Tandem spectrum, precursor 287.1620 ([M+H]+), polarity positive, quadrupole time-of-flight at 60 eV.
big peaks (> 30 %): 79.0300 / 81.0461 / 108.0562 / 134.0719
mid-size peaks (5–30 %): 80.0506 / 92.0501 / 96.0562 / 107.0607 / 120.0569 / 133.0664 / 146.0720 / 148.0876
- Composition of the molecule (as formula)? C14H18N6O
- Resolved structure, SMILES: c1cnc(NCC2CCC(c3nc(C4CC4)n[nH]3)O2)nc1
